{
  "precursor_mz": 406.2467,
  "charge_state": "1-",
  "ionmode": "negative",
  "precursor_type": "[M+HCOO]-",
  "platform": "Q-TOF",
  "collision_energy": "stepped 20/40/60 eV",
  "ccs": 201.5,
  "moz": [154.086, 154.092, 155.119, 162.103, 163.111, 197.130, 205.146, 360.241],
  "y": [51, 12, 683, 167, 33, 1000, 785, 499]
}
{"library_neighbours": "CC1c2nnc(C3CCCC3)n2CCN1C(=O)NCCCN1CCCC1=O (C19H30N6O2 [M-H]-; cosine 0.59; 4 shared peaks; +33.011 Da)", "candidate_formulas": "C19H31N5O2 (+2.0 ppm), C14H29F2N9 (-8.0 ppm), C19H36FNO2S (+9.5 ppm); 14 CHNOPSFCl formulas within 10 ppm", "formula": "C19H31N5O2", "smiles": "CCC(C)C(NC(C)=O)C(=O)N1CCn2c(C3CCCC3)nnc2C1C"}
